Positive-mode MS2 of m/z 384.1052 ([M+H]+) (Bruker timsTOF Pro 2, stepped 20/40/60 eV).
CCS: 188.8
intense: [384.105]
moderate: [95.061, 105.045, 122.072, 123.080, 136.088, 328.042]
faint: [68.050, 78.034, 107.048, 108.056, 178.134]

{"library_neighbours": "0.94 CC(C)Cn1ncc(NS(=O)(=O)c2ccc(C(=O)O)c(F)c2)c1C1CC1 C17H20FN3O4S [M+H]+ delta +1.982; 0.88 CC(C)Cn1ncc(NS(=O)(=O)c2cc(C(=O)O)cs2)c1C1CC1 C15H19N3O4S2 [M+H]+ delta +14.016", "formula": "C16H21N3O4S2", "fragments": "328.042 C12H14N3O4S2+; 178.134 C10H16N3+; 136.088 C7H10N3+; 122.072 C6H8N3+; 105.045 C6H5N2+", "groups": "carboxylic acid; sulfonamide; thiophene; pyrazole", "name": "5-{[5-cyclopropyl-1-(2-methylpropyl)-1H-pyrazol-4-yl]sulfamoyl}-3-methylthiophene-2-carboxylic acid", "smiles": "c1(NS(=O)(=O)c2cc(C)c(C(=O)O)s2)cnn(CC(C)C)c1C1CC1"}
